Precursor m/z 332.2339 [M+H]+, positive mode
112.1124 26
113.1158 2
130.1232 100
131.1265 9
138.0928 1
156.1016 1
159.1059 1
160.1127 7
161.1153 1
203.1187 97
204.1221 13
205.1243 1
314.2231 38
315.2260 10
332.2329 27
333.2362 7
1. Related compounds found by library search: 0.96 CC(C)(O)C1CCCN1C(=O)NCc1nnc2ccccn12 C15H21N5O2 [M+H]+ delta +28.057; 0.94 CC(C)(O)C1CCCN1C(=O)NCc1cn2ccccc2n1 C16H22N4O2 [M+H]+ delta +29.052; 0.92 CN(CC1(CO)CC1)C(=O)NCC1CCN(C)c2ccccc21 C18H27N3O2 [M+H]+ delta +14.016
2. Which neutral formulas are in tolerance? C16H30FN3O3 (-1.5 ppm), C19H29N3O2 (+2.0 ppm), C17H34NO3P (-3.0 ppm), C12H26FN9O (+6.6 ppm), C16H30F5N (-9.7 ppm); 13 CHNOPSFCl formulas within 10 ppm
3. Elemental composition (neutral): C19H29N3O2
4. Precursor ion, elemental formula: C19H30N3O2+
5. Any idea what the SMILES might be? CN1CCC(CNC(=O)N2CCCC2C(C)(C)O)c2ccccc21
6. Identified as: 2-(2-hydroxypropan-2-yl)-N-[(1-methyl-1,2,3,4-tetrahydroquinolin-4-yl)methyl]pyrrolidine-1-carboxamide
7. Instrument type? Bruker timsTOF Pro 2
8. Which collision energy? 20 eV
9. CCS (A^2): 176.8
